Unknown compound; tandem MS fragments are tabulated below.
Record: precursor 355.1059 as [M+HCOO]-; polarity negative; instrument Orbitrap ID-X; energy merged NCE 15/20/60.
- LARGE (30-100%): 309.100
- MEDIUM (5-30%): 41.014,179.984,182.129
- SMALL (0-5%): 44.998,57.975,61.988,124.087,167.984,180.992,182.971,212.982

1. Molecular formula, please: C11H17F3N4OS
2. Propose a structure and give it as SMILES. CC1(C)CN(CCNc2nc(C(F)(F)F)ns2)CCO1
